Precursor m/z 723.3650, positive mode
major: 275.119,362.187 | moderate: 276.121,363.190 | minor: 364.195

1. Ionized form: [2M+H]+
2. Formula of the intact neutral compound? C22H23N3O2
3. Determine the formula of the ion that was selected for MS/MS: C44H47N6O4+
4. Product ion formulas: 362.187 C22H24N3O2+, 275.119 C18H15N2O+
5. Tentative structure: Cc1ccc(C(=O)N2CCOCC2)cc1NCc1cnc2ccccc2c1
6. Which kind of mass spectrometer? Bruker timsTOF Pro 2
7. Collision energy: 40 eV
8. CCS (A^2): 260.4
